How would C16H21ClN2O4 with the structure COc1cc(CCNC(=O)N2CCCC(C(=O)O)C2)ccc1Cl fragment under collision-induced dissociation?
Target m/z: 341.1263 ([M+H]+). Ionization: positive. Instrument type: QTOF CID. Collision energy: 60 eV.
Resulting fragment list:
| m/z | rel. int. | ion |
|---|---|---|
| 77.0392 | 3 | C6H5+ |
| 84.0813 | 100 | C5H10N+ |
| 91.0547 | 6 | C7H7+ |
| 103.0547 | 9 | C8H7+ |
| 112.0763 | 11 | C6H10NO+ |
| 119.0495 | 7 | C8H7O+ |
| 130.0876 | 2 | C6H12NO2+ |
| 133.0651 | 2 | C9H9O+ |
| 134.0729 | 16 |  |
| 154.0185 | 9 | C8H7ClO+ |
| 169.0422 | 5 | C9H10ClO+ |
Collision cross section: 167.1
